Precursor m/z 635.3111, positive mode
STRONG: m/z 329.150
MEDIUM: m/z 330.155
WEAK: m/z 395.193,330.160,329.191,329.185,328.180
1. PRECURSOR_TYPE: [2M+Na]+
2. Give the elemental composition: C13H26N2O4S
3. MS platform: Bruker timsTOF Pro 2
4. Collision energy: 20 eV
5. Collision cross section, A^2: 238.7
